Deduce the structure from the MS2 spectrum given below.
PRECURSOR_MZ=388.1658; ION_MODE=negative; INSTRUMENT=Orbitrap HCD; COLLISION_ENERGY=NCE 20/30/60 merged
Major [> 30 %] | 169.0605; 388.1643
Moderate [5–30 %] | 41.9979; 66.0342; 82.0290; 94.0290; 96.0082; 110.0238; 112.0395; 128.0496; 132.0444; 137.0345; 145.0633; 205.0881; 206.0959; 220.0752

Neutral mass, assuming [M-H]-: 388.1658 + 1.0073 = 389.1731 Da.
Candidates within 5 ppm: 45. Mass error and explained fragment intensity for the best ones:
C13H21F2N9O3 -1.2 ppm, 100%
C23H23N3O3 -2.2 ppm, 100%
C14H25FN7O3P -2.5 ppm, 100%
Candidate C23H23N3O3 preferred (-2.2 ppm, RDBE 14); candidates such as C13H21F2N9O3 achieve the same coverage only with more heteroatom kinds.
Assign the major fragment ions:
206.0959 C15H12N-, loss of C8H10N2O3
169.0605 C7H9N2O3-, loss of C16H13N
137.0345 C6H5N2O2-, loss of C17H17NO
128.0496 C9H6N-, loss of C14H16N2O3
110.0238 C5H4NO2-, loss of C18H18N2O
96.0082 C4H2NO2-, loss of C19H20N2O
82.0290 C4H4NO-, loss of C19H18N2O2
66.0342 C4H4N-, loss of C19H18N2O3
41.9979 CNO-, loss of C22H22N2O2; cyanate
The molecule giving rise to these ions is c1(OC)cc(CCC(=O)NCC(c2ccccc2)c2c[nH]c3ccccc23)on1 (C23H23N3O3).
